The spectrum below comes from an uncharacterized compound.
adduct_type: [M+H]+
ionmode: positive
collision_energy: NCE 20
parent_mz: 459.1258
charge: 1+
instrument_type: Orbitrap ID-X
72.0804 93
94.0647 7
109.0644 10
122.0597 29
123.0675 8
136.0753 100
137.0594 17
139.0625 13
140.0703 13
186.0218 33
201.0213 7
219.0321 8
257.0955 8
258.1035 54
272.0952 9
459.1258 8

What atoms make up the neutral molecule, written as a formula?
C19H26N2O7S2
What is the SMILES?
CCN(CC)S(=O)(=O)c1ccc(OC)c(NS(=O)(=O)c2cc(OC)ccc2OC)c1
